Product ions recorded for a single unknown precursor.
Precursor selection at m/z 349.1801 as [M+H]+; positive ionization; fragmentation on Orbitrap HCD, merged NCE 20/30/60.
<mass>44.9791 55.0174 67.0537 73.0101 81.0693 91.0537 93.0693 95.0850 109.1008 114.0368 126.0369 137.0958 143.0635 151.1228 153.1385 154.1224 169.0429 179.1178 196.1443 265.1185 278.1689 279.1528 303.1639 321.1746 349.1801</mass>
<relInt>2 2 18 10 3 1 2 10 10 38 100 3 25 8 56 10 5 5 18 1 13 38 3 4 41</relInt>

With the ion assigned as [M+H]+, the free molecule has mass 349.1801 - 1.0073 = 348.1728.
24 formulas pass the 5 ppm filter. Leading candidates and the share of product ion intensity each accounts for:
C15H26ClFN4O2 0.0 ppm, 54%
C14H26FN4O3P +0.5 ppm, 61%
C16H24N6OS -1.2 ppm, 100%
C15H28N2O5S +2.7 ppm, 80%
C13H25FN6O2S -4.5 ppm, 100%
Result: C16H24N6OS (-1.2 ppm, RDBE 8). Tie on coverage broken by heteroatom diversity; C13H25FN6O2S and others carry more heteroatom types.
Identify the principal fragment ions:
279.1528 C15H23N2OS+, loss of CH2N4
169.0429 C7H9N2OS+, loss of C9H16N4
154.1224 C9H16NO+, loss of C7H9N5S
143.0635 C6H11N2S+, loss of C10H14N4O
126.0369 C6H8NS+, loss of C10H17N5O
114.0368 C5H8NS+, loss of C11H17N5O
109.1008 C8H13+, loss of C8H12N6OS
95.0850 C7H11+, loss of C9H14N6OS
67.0537 C5H7+, loss of C11H18N6OS
Substructures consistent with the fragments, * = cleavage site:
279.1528 *CC1(CC(=O)NCCc2nc(C)cs2)CCCCC1
169.0429 *C(=O)NCCc1nc(C)cs1
143.0635 *NCCc1nc(C)cs1
126.0369 *CCc1nc(C)cs1
Correct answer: s1cc(C)nc1CCNC(=O)CC1(Cn2cnnn2)CCCCC1 with formula C16H24N6OS
